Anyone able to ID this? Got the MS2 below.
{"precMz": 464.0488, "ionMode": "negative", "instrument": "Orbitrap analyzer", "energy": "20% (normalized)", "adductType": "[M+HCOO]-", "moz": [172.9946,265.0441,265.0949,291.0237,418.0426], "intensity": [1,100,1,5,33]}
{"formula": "C19H15ClFN3O3S", "rdbe": "13", "smiles": "O=C(Nc1ccc(Cl)cc1)Nc1ccc(S(=O)(=O)Nc2ccc(F)cc2)cc1"}
